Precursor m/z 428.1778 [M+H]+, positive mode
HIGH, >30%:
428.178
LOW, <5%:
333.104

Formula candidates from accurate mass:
C13H30ClN9OS2 (+0.5 ppm), C23H23F2N3O3 (-0.5 ppm), C16H29ClF2N5O2P (-2.4 ppm), C19H30N3O4PS (+2.5 ppm), C13H24ClF6N7 (+4.5 ppm); 73 CHNOPSFCl formulas within 5 ppm
Top-ranked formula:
C23H23F2N3O3
What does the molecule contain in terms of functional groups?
amide, methoxy, aniline nitrogen, benzene ring, pyridine, piperidine, aryl fluoride
Canonical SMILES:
COc1cc2nc(C(=O)N3CCCCC3)cc(Nc3ccc(F)c(F)c3)c2cc1OC
What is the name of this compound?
N-(3,4-DIFLUOROPHENYL)-6,7-DIMETHOXY-2-(PIPERIDINE-1-CARBONYL)QUINOLIN-4-AMINE
MS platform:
Orbitrap ID-X
Collision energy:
NCE 20%
